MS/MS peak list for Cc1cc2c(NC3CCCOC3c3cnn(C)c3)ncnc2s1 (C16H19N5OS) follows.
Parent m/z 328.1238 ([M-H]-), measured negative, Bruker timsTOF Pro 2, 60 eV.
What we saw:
103.031 0.234
105.046 0.450
110.007 0.466
136.010 0.345
162.013 0.524
163.033 0.416
164.028 1.000
190.044 0.176
Collision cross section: 181.7
